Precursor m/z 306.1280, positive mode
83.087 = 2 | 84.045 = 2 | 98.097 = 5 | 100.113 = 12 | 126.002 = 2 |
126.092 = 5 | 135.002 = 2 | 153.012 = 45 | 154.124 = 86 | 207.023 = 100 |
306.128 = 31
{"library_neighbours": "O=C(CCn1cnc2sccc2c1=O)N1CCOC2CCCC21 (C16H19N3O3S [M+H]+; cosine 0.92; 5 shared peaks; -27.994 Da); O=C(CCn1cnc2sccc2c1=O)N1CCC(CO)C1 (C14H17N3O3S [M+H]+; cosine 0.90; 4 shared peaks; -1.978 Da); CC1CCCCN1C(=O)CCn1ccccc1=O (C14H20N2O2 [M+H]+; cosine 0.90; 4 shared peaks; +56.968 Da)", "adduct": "[M+H]+", "formula": "C15H19N3O2S", "precursor_ion": "C15H20N3O2S+", "fragments": "207.023 C9H7N2O2S+; 154.124 C9H16NO+; 153.012 C6H5N2OS+; 126.092 C7H12NO+; 100.113 C6H14N+; 98.097 C6H12N+", "smiles": "CC1CCCCN1C(=O)CCn1cnc2sccc2c1=O", "name": "3-[3-(2-methylpiperidin-1-yl)-3-oxopropyl]-3H,4H-thieno[2,3-d]pyrimidin-4-one", "instrument": "Bruker timsTOF Pro 2", "collision_energy": "20/40/60 eV combined", "ccs": "171.8"}
